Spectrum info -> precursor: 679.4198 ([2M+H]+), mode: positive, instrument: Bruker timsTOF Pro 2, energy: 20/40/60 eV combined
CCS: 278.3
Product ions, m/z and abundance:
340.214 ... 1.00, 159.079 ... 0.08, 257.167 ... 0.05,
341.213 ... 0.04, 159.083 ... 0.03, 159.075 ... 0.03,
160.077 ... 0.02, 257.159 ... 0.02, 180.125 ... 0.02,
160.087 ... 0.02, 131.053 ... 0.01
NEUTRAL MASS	339.2059
PRECURSOR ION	C38H51N10O2+
FRAGMENTS	340.214 C19H26N5O+, 257.167 C16H21N2O+, 159.079 C11H11O+
FORMULA	C19H25N5O
RDBE	10
GROUPS	amide, tertiary amine, benzene ring, piperazine
SMILES	Cc1nc(CN2CCN(C(=O)c3ccc(C4CCC4)cc3)CC2)n[nH]1
